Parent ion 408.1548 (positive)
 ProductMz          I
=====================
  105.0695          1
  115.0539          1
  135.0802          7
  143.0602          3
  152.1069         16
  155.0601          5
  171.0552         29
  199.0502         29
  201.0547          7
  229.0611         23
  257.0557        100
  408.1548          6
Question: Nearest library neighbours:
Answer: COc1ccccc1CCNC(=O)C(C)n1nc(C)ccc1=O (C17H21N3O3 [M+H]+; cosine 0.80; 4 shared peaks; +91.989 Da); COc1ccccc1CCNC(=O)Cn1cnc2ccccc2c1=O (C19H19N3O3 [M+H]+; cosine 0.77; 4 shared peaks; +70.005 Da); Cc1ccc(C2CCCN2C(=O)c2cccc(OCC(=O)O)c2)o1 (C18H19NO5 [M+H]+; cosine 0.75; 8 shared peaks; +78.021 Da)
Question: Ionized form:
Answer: [M+H]+
Question: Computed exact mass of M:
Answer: 407.1481
Question: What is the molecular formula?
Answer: C22H21N3O5
Question: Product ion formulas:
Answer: 257.0557 C13H9N2O4+; 199.0502 C11H7N2O2+; 171.0552 C10H7N2O+
Question: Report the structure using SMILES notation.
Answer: COc1ccccc1CCNC(=O)Cn1nc(-c2ccc3c(c2)OCO3)ccc1=O
Question: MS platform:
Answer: Orbitrap ID-X
Question: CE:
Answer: NCE 15/20/60 merged
